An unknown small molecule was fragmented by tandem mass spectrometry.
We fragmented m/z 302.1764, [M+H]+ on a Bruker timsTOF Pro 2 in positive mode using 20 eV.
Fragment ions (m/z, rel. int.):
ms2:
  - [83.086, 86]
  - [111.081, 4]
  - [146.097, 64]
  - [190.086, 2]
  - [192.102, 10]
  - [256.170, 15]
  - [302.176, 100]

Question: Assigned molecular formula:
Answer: C18H23NO3
Question: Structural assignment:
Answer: CC1(C(=O)N2CCC(C(=O)O)(c3ccccc3)C2)CCCC1
Question: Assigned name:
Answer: 1-(1-methylcyclopentanecarbonyl)-3-phenylpyrrolidine-3-carboxylic acid
